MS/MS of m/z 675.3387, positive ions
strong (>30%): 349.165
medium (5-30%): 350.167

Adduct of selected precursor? [2M+Na]+
MolecularFormula: C18H22N4O2
Rings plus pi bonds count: 10
Which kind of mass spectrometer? Bruker timsTOF Pro 2
Collision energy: 20/40/60 eV combined
CCS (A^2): 275.3
